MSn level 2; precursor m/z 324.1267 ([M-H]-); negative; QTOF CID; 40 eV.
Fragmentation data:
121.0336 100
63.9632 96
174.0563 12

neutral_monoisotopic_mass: 325.1348. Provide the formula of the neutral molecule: C16H23NO4S. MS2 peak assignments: 174.0563 C10H8NO2-, 121.0336 C4H9O2S-, 63.9632 O2S-. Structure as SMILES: CC(C)CS(=O)(=O)CCC(=O)NC1CCOc2ccccc21. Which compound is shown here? N-(3,4-dihydro-2H-1-benzopyran-4-yl)-3-(2-methylpropanesulfonyl)propanamide.
